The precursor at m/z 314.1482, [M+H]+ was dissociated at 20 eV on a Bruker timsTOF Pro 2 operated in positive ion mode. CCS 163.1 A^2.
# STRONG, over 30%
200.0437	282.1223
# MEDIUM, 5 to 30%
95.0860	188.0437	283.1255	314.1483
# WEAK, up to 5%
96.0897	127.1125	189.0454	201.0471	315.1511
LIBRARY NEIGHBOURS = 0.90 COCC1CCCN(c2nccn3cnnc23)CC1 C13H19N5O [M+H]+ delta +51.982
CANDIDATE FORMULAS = C12H28ClN3S2 (-1.3 ppm), C11H24ClN3O5 (+1.5 ppm), C15H18F3N3O (+2.3 ppm), C11H25Cl2N5O (-8.6 ppm); 34 CHNOPSFCl formulas within 10 ppm
FORMULA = C15H18F3N3O
PRECURSOR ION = C15H19F3N3O+
FRAGMENTS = 282.1223 C14H15F3N3+, 200.0437 C8H5F3N3+, 188.0437 C7H5F3N3+, 95.0860 C7H11+
SMILES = COC1CCCCCC1Nc1nc(C(F)(F)F)ccc1C#N
